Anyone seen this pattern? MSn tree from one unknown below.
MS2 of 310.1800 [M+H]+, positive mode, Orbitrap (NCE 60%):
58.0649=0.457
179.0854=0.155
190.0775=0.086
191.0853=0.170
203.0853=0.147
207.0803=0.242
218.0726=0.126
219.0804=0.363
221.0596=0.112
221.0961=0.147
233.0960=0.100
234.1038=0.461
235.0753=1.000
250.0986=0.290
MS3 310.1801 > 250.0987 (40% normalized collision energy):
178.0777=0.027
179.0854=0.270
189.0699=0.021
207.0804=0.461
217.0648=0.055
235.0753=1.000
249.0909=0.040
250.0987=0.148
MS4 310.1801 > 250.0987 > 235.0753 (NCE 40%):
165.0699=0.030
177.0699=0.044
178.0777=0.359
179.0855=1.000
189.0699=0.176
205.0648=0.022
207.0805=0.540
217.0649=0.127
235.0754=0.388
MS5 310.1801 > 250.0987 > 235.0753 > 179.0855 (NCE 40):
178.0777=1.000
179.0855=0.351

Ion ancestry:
C20H24NO2+ -(C3H10N)-> C17H14O2+ -(CH3)-> C16H11O2+ -(C2O2)-> C14H11+
Which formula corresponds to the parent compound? C20H23NO2
What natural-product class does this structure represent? Alkaloids; Tyrosine alkaloids; Aporphine alkaloids
Best-matching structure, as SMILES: COc1cc(CCN(C)C)c2ccc3ccccc3c2c1OC
What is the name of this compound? Atherosperminine
